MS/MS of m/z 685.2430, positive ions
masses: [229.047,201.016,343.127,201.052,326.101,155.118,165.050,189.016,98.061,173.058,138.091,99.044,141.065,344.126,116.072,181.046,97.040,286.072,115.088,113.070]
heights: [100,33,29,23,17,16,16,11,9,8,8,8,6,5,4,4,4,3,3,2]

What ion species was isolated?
[2M+H]+
Neutral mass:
342.1191
Composition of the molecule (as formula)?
C16H17F3N2O3
Precursor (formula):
C32H35F6N4O6+
Which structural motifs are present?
amide, lactam, benzene ring, trifluoromethyl
2D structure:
C=CCOc1ccc(C(F)(F)F)cc1C(=O)NC1CCC(=O)NC1
Which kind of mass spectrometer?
Bruker timsTOF Pro 2
Energy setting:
60 eV
CCS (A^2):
235.8
